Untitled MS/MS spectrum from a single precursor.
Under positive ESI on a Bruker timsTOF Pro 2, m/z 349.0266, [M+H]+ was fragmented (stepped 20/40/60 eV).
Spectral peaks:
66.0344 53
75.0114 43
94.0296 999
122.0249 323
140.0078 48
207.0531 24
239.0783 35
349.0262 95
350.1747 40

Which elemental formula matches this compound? C15H10Cl2N4O2. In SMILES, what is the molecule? C(=O)(Nc1cc(-c2cc(Cl)cc(Cl)c2)[nH]n1)c1cccc(=O)[nH]1.
